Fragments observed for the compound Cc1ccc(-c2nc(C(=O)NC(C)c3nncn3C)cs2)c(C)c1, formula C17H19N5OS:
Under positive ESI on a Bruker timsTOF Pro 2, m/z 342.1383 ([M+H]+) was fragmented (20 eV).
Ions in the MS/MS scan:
strong (>30%): 342.139 [C17H20N5OS+] 259.091 [C14H15N2OS+] 216.048 [C12H10NOS+]
medium (5-30%): 110.072 [C5H8N3+] 84.056 [C3H6N3+]
weak (<5%): 299.096 234.059 233.075 [C12H13N2OS+]
